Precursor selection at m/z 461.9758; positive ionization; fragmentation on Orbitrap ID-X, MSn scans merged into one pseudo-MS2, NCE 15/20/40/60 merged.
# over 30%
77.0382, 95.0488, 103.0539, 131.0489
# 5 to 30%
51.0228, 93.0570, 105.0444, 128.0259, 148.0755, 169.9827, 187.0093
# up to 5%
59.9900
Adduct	[M+H]+
Neutral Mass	460.9690
Formula	C18H15Cl4N3OS
Precursor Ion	C18H16Cl4N3OS+
Fragments	187.0093 C7H8ClN2S+, 169.9827 C7H5ClNS+, 148.0755 C9H10NO+, 131.0489 C9H7O+, 128.0259 C6H7ClN+, 103.0539 C8H7+, 93.0570 C6H7N+, 77.0382 C6H5+
Rdbe	11
Groups	amide, aniline nitrogen, benzene ring, aryl chloride
Smiles	O=C(C=Cc1ccccc1)NC(NC(=S)Nc1ccc(Cl)cc1)C(Cl)(Cl)Cl
